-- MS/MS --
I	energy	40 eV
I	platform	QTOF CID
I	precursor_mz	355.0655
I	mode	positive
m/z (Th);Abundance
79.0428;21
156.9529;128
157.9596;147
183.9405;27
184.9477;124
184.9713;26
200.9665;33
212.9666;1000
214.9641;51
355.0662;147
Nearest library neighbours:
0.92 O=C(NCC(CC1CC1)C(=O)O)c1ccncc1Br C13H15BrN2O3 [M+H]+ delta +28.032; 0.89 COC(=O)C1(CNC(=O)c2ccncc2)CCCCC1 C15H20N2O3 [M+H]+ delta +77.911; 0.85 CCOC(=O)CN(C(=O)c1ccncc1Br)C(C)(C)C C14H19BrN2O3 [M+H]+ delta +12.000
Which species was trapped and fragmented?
[M+H]+
State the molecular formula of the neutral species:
C15H19BrN2O3
Fragment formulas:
212.9666 C7H6BrN2O+; 200.9665 C6H6BrN2O+; 184.9477 C6H4BrNO+; 157.9596 C5H5BrN+; 156.9529 C5H4BrN+
Identify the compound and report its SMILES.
O=C(NCC(C(=O)O)C1CCCCC1)c1ccncc1Br
